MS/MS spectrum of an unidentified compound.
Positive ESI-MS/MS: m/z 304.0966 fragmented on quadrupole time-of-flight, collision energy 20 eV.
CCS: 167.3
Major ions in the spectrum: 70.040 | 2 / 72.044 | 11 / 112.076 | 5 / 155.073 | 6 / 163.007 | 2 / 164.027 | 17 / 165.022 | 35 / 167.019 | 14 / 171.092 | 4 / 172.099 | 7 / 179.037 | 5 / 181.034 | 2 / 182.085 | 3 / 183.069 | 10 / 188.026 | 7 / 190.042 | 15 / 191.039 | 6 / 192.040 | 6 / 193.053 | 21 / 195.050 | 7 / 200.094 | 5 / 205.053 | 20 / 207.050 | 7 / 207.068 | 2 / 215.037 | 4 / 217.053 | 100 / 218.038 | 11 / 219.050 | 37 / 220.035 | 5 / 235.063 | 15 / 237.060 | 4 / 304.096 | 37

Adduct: [M+H]+
Formula: C14H14ClN5O
Smiles: N#Cc1cc(Cl)ccc1N1CCC(O)(Cn2ccnn2)C1
